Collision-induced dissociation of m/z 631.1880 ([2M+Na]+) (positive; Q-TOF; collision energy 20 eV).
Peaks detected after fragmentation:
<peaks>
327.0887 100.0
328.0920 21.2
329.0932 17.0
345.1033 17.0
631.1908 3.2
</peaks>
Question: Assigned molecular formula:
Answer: C16H17ClN2O2
Question: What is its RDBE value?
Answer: 9
